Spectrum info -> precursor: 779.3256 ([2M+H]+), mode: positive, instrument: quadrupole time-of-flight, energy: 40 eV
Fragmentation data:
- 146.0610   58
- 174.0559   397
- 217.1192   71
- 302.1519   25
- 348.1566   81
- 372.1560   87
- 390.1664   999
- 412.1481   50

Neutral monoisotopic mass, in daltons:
389.1587
Deduce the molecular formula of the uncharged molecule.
C19H23N3O6
Major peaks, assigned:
390.1664 C19H24N3O6+, 372.1560 C19H22N3O5+, 174.0559 C10H8NO2+
Which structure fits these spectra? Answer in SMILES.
CC(=O)N(CC(=O)O)CC1CN(C(=O)CN2Cc3ccccc3C2=O)CCO1
